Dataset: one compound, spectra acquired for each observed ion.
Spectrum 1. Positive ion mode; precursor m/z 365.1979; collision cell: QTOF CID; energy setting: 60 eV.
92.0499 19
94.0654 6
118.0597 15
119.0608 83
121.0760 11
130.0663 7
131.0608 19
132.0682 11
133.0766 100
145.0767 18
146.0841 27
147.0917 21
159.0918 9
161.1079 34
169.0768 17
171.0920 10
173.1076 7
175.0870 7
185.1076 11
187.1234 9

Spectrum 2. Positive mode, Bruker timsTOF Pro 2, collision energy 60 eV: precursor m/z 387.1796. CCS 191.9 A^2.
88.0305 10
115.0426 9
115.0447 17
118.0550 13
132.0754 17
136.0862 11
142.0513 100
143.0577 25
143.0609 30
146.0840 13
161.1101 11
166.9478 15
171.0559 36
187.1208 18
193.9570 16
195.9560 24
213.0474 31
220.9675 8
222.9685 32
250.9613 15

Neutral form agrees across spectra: 364.1906 from 365.1979 as [M+H]+; 364.1904 from 387.1796 as [M+Na]+.
MolecularFormula:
C21H24N4O2
Key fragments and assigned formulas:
from the [M+Na]+ precursor, 161.1101 C10H13N2+; 143.0609 C9H7N2+; 142.0513 C7H7N2Na+; 118.0550 C7H6N2+; 88.0305 C7H4+
Output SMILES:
Cc1cccc(-c2noc(CNc3ccccc3N3CCC(O)CC3)n2)c1
